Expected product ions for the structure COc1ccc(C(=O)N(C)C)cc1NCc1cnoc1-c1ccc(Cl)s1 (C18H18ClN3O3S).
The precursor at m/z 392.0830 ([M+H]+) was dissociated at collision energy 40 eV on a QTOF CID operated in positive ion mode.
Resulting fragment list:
347.026 (100, C16H12ClN2O3S+), 144.952 (83), 72.045 (79, C3H6NO+), 150.056 (52, C8H8NO2+), 271.028 (50), 197.978 (49, C8H5ClNOS+), 143.967 (30), 269.039 (20), 244.017 (20), 122.061 (19, C7H8NO+), 207.113 (19, C11H15N2O2+), 162.056 (15, C9H8NO2+)
Ion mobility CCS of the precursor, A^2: 184.9
